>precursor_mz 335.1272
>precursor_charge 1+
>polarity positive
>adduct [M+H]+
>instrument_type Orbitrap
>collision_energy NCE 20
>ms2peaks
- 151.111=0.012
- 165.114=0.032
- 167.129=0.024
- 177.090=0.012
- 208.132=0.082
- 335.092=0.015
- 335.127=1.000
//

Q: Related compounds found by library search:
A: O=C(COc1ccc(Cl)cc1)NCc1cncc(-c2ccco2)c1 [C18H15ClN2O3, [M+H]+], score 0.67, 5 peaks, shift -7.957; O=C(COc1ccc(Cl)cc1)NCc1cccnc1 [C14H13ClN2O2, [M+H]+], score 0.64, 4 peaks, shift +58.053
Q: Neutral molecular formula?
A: C16H19ClN4O2
Q: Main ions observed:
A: 165.114 C8H13N4+
Q: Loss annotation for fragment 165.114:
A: C8H7ClO2
Q: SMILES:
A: Cc1cc(CNC(=O)COc2ccc(Cl)cc2)nc(N(C)C)n1
